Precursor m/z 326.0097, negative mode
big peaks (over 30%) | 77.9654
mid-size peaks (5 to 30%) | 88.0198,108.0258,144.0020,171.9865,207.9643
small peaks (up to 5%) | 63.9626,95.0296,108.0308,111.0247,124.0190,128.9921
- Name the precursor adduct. [M-H]-
- Composition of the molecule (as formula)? C11H15ClFNO3S2
- Which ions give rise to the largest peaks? 207.9643 C6H4ClFNO2S-, 95.0296 C6H4F-, 77.9654 NO2S-
- 2D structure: CSCC(C)(O)CNS(=O)(=O)c1ccc(F)cc1Cl
- Instrument: Bruker timsTOF Pro 2
- Energy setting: 60 eV
- Collision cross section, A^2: 165.7
